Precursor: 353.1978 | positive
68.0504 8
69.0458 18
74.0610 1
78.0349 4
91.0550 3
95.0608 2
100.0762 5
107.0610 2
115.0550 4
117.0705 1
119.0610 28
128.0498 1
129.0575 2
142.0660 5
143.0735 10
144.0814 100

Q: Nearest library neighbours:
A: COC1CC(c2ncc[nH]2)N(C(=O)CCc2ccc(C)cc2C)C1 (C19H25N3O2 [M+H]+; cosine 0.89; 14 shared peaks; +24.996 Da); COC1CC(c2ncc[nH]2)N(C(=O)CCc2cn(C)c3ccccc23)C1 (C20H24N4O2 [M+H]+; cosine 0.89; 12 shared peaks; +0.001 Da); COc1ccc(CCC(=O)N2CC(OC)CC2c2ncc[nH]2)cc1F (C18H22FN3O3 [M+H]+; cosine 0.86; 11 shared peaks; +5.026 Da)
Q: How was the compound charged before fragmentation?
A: [M+H]+
Q: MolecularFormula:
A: C20H24N4O2
Q: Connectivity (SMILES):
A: COC1CC(c2ncc[nH]2)N(C(=O)CCc2c[nH]c3c(C)cccc23)C1
Q: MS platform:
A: Bruker timsTOF Pro 2
Q: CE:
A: 60 eV
Q: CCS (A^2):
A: 177.5
